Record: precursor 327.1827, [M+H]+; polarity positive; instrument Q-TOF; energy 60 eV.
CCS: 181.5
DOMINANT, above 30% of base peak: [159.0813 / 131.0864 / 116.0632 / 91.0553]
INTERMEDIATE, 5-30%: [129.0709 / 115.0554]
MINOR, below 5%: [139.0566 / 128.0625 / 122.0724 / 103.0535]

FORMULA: C18H22N4O2
GROUPS: amide; benzene ring; piperidine
SMILES: O=C(c1ccc2c(c1)CCCC2)N1CCCCC1c1nc(=O)[nH][nH]1
NAME: 5-[1-(5,6,7,8-tetrahydronaphthalene-2-carbonyl)piperidin-2-yl]-2,3-dihydro-1H-1,2,4-triazol-3-one
